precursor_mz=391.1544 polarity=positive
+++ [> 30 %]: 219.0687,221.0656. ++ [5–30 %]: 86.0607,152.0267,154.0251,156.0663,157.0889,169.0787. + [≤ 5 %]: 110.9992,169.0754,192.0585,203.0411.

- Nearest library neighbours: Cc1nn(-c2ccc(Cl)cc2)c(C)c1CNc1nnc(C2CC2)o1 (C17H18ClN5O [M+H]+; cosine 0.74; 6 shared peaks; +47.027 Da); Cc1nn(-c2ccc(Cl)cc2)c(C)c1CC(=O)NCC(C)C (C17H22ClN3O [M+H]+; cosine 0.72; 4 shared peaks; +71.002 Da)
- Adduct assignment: [M+H]+
- Monoisotopic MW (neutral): 390.1459
- Chemical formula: C19H23ClN4O3
- Substructures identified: amide; alcohol; benzene ring; pyrrolidine; pyrazole; aryl chloride
- Predicted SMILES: c1cc(Cl)ccc1-n1ncc(C(C)NC(=O)C2CC(O)CN2C(C)=O)c1C
- Chemical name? (2S,4R)-1-acetyl-N-{1-[1-(4-chlorophenyl)-5-methyl-1H-pyrazol-4-yl]ethyl}-4-hydroxypyrrolidine-2-carboxamide
- Instrument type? Bruker timsTOF Pro 2
- Which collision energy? 20/40/60 eV combined
- CCS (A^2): 277.4
